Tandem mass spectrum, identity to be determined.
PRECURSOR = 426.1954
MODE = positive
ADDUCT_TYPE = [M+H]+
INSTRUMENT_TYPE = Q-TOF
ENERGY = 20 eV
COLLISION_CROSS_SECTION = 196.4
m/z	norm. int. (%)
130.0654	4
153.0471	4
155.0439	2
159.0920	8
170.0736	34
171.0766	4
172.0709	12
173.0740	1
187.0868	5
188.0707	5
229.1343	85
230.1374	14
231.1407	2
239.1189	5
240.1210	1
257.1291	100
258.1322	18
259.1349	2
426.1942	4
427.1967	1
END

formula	C24H28ClN3O2
groups	amide, benzene ring, indole, aryl chloride
smiles	C(Cc1c[nH]c2ccccc12)(NC(=O)C(C)C)C(=O)NC(C)Cc1cccc(Cl)c1
name	N-[1-(3-chlorophenyl)propan-2-yl]-3-(1H-indol-3-yl)-2-(2-methylpropanamido)propanamide
